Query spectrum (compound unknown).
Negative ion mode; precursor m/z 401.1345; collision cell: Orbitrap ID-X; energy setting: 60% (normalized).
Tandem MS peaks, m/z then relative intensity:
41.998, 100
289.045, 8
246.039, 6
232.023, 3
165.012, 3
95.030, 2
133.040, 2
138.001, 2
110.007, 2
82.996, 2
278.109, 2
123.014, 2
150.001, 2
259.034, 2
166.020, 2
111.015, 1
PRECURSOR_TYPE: [M-H]-
Report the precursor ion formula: C21H22FN2O3S-
Identify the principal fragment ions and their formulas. 289.045 C14H10FN2O2S-; 41.998 CNO-
Which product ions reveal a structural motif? 41.998 = cyanate
Molecular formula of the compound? C21H23FN2O3S
Substructures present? amide; benzene ring; thiophene; aryl fluoride
Give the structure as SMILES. c1c(F)cccc1C(=O)Nc1cc(C)c(C(=O)N2CC(C3CCOCC3)C2)s1
